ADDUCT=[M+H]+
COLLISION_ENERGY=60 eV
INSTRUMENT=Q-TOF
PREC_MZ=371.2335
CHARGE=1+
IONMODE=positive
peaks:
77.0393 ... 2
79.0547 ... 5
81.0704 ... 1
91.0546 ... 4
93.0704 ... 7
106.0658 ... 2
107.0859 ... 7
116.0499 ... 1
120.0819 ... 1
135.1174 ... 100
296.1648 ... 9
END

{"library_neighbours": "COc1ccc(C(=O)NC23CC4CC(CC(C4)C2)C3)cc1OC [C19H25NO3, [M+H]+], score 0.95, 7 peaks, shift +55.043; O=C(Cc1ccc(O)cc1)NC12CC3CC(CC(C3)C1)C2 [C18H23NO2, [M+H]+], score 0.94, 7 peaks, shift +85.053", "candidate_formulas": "C22H30N2O3 (+1.6 ppm), C20H32F2N2S (+2.2 ppm), C21H35ClO3 (-3.4 ppm), C17H36FO5P (-6.0 ppm); 42 CHNOPSFCl formulas within 10 ppm", "formula": "C22H30N2O3", "fragments": "296.1648 C19H22NO2+, 135.1174 C10H15+, 107.0859 C8H11+, 93.0704 C7H9+, 91.0546 C7H7+, 79.0547 C6H7+", "smiles": "CC(O)CNC(=O)c1ccc(CNC(=O)C23CC4CC(CC(C4)C2)C3)cc1"}
